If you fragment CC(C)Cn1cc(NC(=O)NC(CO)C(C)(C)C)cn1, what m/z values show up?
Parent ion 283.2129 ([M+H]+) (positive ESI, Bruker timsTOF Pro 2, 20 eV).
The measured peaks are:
110.035 10
118.123 28
166.098 100
227.151 2
283.214 91
